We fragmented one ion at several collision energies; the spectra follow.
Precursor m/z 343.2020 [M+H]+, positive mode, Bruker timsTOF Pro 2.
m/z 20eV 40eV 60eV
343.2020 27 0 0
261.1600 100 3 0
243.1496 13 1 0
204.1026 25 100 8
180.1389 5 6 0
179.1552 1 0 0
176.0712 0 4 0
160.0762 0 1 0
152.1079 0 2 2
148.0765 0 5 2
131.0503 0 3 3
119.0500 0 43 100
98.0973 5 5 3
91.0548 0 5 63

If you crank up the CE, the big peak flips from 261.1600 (C15H21N2O2+) to 119.0500 (C8H7O+).
Major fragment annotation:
261.1600 C15H21N2O2+, 243.1496 C15H19N2O+, 204.1026 C12H14NO2+, 119.0500 C8H7O+, 91.0548 C7H7+
Assigned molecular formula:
C20H26N2O3
Predicted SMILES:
O=C(NCCCN(C(=O)C1CCC1)C1CC1)C1COc2ccccc21
